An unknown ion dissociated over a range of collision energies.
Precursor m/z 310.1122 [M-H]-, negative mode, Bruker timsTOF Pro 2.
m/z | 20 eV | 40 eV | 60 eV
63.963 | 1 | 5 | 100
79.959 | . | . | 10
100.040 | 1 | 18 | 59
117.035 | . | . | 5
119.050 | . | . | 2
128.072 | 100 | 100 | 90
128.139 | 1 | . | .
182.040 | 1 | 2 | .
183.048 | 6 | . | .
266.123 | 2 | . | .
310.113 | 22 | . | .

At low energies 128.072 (C6H10NO2-) dominates the spectrum; 63.963 (O2S-) does so at high energies.
Product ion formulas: 128.072 C6H10NO2-, 100.040 C4H6NO2-, 79.959 O3S-, 63.963 O2S-. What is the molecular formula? C15H21NO4S. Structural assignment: C1CCC1N(CC(=O)O)S(=O)(=O)Cc1ccc(CC)cc1.
